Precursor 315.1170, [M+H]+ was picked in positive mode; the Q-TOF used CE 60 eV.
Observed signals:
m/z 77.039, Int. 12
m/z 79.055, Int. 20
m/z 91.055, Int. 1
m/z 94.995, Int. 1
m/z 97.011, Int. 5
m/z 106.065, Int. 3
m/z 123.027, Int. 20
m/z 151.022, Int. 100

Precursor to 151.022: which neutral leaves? C9H12N2O. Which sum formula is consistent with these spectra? C17H18N2O2S. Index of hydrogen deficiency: 10. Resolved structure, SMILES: CNC(=O)Cc1ccc(NC(=O)c2cc3c(s2)CCC3)cc1.
